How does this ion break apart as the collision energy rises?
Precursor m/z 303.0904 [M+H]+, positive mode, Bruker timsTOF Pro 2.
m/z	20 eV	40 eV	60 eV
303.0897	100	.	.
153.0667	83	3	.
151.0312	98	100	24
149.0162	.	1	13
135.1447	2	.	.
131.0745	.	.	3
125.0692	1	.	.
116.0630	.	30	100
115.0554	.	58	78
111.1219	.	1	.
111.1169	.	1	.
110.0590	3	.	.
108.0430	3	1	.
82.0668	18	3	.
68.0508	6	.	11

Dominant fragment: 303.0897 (C16H16ClN2O2+) at low energy, 116.0630 (C9H8+) at high energy.
Provide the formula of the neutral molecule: C16H15ClN2O2. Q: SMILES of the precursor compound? C1CC1c1cc(C(=O)NC2CCc3cc(Cl)ccc32)on1.
